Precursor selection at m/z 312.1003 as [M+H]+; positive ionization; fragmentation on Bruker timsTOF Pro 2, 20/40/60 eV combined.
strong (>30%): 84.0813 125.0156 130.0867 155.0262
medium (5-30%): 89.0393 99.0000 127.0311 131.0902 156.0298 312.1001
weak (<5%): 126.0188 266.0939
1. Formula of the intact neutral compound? C15H18ClNO4
2. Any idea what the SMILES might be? COc1ccc(Cl)cc1CC(=O)N1CCCCC1C(=O)O
